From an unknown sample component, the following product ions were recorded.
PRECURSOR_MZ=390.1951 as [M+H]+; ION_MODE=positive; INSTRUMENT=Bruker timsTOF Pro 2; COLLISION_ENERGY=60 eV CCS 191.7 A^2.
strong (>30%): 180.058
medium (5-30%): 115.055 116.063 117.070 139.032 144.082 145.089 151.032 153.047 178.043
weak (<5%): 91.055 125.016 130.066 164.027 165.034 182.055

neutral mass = 389.1870
fragments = 180.058 C10H11ClN+, 151.032 C9H8Cl+, 145.089 C10H11N+, 144.082 C10H10N+, 115.055 C9H7+
formula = C21H28ClN3O2
groups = amide; tertiary amine; benzene ring; piperidine; pyrrolidine; aryl chloride
smiles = O=C(CN1CCc2ccc(Cl)cc2C1)N1CCC(C(=O)N2CCCC2)CC1
name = 2-(7-chloro-1,2,3,4-tetrahydroisoquinolin-2-yl)-1-[4-(pyrrolidine-1-carbonyl)piperidin-1-yl]ethan-1-one
